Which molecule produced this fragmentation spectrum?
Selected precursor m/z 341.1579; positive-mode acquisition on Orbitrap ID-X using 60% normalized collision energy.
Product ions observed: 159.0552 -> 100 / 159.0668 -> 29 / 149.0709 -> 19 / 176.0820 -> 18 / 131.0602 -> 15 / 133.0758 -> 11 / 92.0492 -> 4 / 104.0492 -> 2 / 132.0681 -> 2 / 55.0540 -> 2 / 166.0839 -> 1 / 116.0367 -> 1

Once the [M+H]+ adduct is accounted for, M = 341.1579 - 1.0073 = 340.1506 Da.
Elemental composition C16H19F3N4O (-1.4 ppm, RDBE 8), picked from 26 formulas within 5 ppm.
My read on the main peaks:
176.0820 C9H10N3O+, loss of C7H10F3N
159.0552 C9H7N2O+, loss of C7H13F3N2
133.0758 C8H9N2+, loss of C8H11F3N2O
131.0602 C8H7N2+, loss of C8H13F3N2O
92.0492 C6H6N+, loss of C10H14F3N3O
Interpreted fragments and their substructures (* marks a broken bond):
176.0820 *NC(=O)c1ccc2c(c1)ncn2C
159.0552 *C(=O)c1ccc2c(c1)ncn2C
133.0758 *c1ccc2c(c1)ncn2C
131.0602 *c1ccc2c(c1)ncn2C
Assigned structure Cn1cnc2cc(C(=O)NC3CCN(CC(F)(F)F)CC3)ccc21; molecular formula C16H19F3N4O.
